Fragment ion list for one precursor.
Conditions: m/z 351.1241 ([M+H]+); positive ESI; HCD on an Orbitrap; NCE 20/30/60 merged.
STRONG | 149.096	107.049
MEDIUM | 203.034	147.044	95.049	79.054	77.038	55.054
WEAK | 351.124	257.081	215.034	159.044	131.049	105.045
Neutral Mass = 350.1154
Precursor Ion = C21H19O5+
Fragments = 203.034 C11H7O4+; 149.096 C10H13O+; 107.049 C7H7O+; 95.049 C6H7O+; 79.054 C6H7+; 77.038 C6H5+; 55.054 C4H7+
Diagnostic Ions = 77.038 = phenyl
Formula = C21H18O5
Rdbe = 13
Class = Phenylpropanoids and polyketides > Coumarins and derivatives > Furanocoumarins
Groups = benzene ring; furan
Name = 5-(4-Phenoxybutoxy)psoralen
Smiles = O=c1ccc2c(OCCCCOc3ccccc3)c3ccoc3cc2o1
